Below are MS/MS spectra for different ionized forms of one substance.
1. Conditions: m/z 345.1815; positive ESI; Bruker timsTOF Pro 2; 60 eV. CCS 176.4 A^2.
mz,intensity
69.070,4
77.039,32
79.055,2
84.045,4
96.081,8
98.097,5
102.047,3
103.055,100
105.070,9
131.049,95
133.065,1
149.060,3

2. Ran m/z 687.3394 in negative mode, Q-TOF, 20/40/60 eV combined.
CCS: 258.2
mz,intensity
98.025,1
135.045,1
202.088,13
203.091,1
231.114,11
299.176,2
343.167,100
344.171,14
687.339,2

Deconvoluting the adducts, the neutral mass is 344.1742 from 345.1815 as [M+H]+, 344.1733 from 687.3394 as [2M-H]-.
Q: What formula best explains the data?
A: C19H24N2O4
Q: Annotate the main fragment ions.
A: from the [2M-H]- precursor, 343.167 C19H23N2O4-, 231.114 C13H15N2O2-, 202.088 C12H12NO2-
Q: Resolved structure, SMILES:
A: O=C(O)c1ccc(CCNC(=O)C2CC(=O)N(C3CCCC3)C2)cc1
